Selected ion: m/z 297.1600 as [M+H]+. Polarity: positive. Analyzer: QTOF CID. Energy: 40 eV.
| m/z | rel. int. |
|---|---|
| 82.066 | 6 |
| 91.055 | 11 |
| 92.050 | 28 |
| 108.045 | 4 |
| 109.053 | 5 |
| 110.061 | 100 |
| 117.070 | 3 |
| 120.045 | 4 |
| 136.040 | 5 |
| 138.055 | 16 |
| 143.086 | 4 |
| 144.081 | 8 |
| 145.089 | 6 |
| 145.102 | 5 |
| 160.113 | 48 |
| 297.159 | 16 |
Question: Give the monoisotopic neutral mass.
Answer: 296.1525
Question: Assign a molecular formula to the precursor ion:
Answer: C18H21N2O2+
Question: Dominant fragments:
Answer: 160.113 C11H14N+; 138.055 C7H8NO2+; 110.061 C6H8NO+; 92.050 C6H6N+; 91.055 C7H7+
Question: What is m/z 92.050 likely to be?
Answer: C6H6N+
Question: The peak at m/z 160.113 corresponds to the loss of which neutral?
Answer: C7H7NO2
Question: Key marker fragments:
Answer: 91.055 = benzyl/tropylium
Question: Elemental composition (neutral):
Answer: C18H20N2O2
Question: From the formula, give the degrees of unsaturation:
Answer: 10
Question: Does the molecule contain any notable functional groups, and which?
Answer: amide, phenol, benzene ring, pyridine
Question: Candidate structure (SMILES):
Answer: N1(C(=O)c2cc(C)nc(O)c2)Cc2ccccc2C(C)(C)C1
